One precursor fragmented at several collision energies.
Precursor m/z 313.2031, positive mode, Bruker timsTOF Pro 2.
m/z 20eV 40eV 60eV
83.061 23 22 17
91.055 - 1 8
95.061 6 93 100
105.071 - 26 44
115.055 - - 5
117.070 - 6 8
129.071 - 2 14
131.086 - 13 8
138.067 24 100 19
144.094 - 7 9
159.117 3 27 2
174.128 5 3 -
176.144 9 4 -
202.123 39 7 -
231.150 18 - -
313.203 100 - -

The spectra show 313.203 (C18H25N4O+) as the strongest signal at low energy, with 95.061 (C5H7N2+) taking its place at high energy.
adduct: [M+H]+
formula: C18H24N4O
smiles: c1ccc(C2CCN(C(=O)NCc3cnn(C)c3)CC2)c(C)c1
